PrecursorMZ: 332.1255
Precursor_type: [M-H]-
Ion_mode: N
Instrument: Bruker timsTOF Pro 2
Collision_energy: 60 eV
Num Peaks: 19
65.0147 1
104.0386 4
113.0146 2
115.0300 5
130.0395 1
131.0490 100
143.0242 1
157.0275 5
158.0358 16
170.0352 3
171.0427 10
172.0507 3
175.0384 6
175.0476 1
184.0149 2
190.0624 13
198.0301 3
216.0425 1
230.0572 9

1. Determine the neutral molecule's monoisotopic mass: 333.1325
2. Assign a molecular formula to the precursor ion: C16H18N3O5-
3. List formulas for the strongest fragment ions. 230.0572 C11H8N3O3-, 190.0624 C9H8N3O2-, 172.0507 C9H6N3O-, 170.0352 C9H4N3O-, 158.0358 C8H4N3O-, 115.0300 C7H3N2-
4. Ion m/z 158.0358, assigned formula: C8H4N3O-
5. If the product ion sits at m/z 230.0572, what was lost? C5H10O2
6. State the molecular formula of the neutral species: C16H19N3O5
7. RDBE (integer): 9
8. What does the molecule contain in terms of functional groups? ester, amide, methoxy, pyridine, pyrazole
9. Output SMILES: COC(=O)c1cnn2ccc(NC(=O)COCC3CCCO3)cc12
